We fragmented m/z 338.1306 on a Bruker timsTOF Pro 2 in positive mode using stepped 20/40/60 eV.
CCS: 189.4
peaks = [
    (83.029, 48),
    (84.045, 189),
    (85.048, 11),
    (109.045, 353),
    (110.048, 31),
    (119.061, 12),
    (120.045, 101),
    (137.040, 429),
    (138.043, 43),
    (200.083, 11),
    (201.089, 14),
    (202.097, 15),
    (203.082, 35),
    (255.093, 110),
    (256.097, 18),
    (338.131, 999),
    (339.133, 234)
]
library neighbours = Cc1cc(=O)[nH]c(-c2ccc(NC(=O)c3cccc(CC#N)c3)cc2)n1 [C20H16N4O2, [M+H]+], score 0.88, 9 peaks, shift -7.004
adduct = [M+H]+
neutral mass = 337.1227
formula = C19H16FN3O2
fragments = 137.040 C8H6FO+; 120.045 C7H6NO+; 109.045 C7H6F+
diagnostic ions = 109.045 = fluorobenzyl
rdbe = 13
groups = amide; benzene ring; pyrimidine; aryl fluoride
smiles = Cc1cc(=O)[nH]c(-c2ccc(NC(=O)c3cc(F)ccc3C)cc2)n1
